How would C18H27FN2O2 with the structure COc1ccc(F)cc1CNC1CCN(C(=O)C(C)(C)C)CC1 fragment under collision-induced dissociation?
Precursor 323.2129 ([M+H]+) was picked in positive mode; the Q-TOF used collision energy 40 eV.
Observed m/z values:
strong (>30%): 109.0452 139.0558
medium (5-30%): 83.0298 111.0609
weak (<5%): 91.0545 137.0515
